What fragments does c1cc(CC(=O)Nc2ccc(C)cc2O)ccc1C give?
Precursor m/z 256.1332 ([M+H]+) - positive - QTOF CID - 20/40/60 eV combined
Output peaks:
77.039=25% = C6H5+
79.054=19% = C6H7+
103.055=10% = C8H7+
105.070=100% = C8H9+
107.049=12% = C7H7O+
124.076=61% = C7H10NO+
256.134=9% = C16H18NO2+
Ion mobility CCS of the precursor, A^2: 160.1
